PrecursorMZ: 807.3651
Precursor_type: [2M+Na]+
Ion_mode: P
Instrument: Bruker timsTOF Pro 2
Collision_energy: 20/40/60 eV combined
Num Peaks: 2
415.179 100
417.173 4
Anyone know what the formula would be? C19H28N4O3S.
